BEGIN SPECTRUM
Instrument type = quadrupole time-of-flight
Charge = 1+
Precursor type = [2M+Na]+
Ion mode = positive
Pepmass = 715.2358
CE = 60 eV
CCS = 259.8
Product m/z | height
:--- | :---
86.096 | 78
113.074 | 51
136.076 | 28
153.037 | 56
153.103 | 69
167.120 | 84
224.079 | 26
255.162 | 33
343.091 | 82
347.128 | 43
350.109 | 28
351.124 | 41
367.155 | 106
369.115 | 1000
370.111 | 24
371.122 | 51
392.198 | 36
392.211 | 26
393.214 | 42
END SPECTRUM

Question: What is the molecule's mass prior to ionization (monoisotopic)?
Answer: 346.1241
Question: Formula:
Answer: C17H16F2N4O2
Question: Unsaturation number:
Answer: 11
Question: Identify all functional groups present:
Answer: amide, nitrile, benzene ring, pyrazole, aryl fluoride
Question: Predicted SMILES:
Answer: N#Cc1cc(F)c(C(=O)NCC2CCCOC2c2ccn[nH]2)c(F)c1
Question: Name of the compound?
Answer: 4-cyano-2,6-difluoro-N-{[(2R,3S)-2-(1H-pyrazol-5-yl)oxan-3-yl]methyl}benzamide
